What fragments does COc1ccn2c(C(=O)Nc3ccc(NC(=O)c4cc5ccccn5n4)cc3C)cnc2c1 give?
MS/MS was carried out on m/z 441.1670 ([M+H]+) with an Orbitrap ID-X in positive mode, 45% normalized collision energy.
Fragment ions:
[135.055, 4]; [145.039, 7]; [149.071, 6]; [163.050, 100]; [175.050, 11]
